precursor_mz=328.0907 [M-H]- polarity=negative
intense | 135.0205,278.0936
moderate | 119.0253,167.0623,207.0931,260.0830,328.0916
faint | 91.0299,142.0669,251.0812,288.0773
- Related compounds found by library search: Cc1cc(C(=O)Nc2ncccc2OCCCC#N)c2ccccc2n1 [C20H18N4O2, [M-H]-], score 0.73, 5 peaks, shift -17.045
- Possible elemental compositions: C12H19N5O2S2 (-0.1 ppm), C17H13F2N3O2 (+1.2 ppm), C20H15N3S (-2.1 ppm); 63 CHNOPSFCl formulas within 10 ppm
- Based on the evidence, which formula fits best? C17H13F2N3O2
- SMILES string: Cc1ccc2cc(C(=O)Nc3ncccc3OC(F)F)ccc2n1
- MS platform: Bruker timsTOF Pro 2
- CE: stepped 20/40/60 eV
- Collision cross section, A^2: 176.3
